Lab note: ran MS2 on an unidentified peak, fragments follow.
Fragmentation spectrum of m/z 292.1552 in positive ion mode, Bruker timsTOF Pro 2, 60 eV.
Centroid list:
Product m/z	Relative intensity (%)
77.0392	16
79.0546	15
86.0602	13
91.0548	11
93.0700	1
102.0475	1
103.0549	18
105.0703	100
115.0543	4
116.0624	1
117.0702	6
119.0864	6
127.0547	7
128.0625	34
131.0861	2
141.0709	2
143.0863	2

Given [M+H]+, one obtains M = 292.1552 - 1.0073 = 291.1479 Da.
Candidate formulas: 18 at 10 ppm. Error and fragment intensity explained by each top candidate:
C17H17N5 -1.6 ppm, 94%
C16H21NO4 +3.0 ppm, 100%
C14H18FN5O -5.5 ppm, 100%
C16H22ClN3 -7.9 ppm, 94%
Fragment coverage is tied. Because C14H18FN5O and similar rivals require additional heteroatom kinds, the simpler C16H21NO4 is chosen (+3.0 ppm; RDBE 7).
So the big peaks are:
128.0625 C10H8+, loss of C6H14NO4
105.0703 C8H9+, loss of C8H13NO4
103.0549 C8H7+, loss of C8H15NO4
91.0548 C7H7+, loss of C9H15NO4; benzyl/tropylium
86.0602 C4H8NO+, loss of C12H14O3
79.0546 C6H7+, loss of C10H15NO4
77.0392 C6H5+, loss of C10H17NO4; phenyl
Annotated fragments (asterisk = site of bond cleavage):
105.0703 *Cc1ccc(C)cc1
103.0549 *Cc1ccc(C)cc1
91.0548 *c1ccc(C)cc1
86.0602 *C1CN(*)CCO1
Spectrum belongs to 4-[4-(4-methylphenyl)butanoyl]morpholine-2-carboxylic acid (C16H21NO4); structure given as Cc1ccc(CCCC(=O)N2CCOC(C(=O)O)C2)cc1.
